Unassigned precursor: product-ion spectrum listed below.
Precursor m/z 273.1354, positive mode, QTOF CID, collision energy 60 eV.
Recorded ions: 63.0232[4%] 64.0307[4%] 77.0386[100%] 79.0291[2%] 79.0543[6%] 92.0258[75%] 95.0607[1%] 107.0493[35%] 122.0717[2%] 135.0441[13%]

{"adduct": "[M+H]+", "formula": "C14H16N4O2", "smiles": "COc1cccc(C(=O)NCCNc2cnccn2)c1"}
